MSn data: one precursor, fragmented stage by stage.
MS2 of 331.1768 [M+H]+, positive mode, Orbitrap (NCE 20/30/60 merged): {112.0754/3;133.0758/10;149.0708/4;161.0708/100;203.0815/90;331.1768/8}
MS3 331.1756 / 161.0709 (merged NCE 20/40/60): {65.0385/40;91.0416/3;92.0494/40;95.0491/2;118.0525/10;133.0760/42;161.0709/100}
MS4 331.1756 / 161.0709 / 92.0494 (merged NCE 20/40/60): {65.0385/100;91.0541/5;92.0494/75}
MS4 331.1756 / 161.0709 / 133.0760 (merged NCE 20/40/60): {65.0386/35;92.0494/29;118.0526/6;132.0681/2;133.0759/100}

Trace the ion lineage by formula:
C17H23N4O3+, minus C8H14N2O2 gives C9H9N2O+, minus C3H3NO gives C6H6N+
C17H23N4O3+, minus C8H14N2O2 gives C9H9N2O+, minus CO gives C8H9N2+
Formula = C17H22N4O3
Smiles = C(=O)(CCn1c(=O)n(C)c2ccccc21)N1CCCC(C(N)=O)C1
